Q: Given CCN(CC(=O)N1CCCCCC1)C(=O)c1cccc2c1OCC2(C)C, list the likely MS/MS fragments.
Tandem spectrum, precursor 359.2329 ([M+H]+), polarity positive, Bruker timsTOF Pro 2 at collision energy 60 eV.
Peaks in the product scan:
#1 77.0374;29
#2 91.0529;27
#3 105.0333;104
#4 133.0286;884
#5 147.0450;64
#6 175.0755;999
Ion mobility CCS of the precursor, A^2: 278.5
